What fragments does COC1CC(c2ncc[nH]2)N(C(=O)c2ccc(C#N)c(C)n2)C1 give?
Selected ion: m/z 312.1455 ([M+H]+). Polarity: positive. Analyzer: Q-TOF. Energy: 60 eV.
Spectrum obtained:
strong (>30%): 78.034 90.034 117.045 119.061
medium (5-30%): 95.061 131.061
CCS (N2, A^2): 177.2
